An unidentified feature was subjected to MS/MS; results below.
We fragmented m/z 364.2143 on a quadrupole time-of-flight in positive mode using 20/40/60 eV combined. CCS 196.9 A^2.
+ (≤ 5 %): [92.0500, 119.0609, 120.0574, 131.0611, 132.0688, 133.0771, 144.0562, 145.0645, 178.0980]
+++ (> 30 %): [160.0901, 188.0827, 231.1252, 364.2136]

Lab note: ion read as [M+H]+, so M = 364.2143 - 1.0073 = 363.2070 Da.
At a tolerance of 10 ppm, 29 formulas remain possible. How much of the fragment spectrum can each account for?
C18H26FN5O2 -0.1 ppm, 100%
C19H30N3O2P -1.5 ppm, 100%
C20H30ClN3O -2.0 ppm, 100%
C21H25N5O +3.1 ppm, 100%
Rather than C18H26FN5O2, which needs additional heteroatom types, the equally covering C21H25N5O is selected (+3.1 ppm, RDBE 12).
Product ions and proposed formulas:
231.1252 C12H15N4O+, loss of C9H11N
188.0827 C10H10N3O+, loss of C11H16N2
Fragmentation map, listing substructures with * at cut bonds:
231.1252 *CCNC(=O)c1cc2c(C)nn(C)c2nc1C
188.0827 *C(=O)c1cc2c(C)nn(C)c2nc1C
The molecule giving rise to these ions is Cc1nc2c(cc1C(=O)NCCN1CCc3ccccc3C1)c(C)nn2C (C21H25N5O).
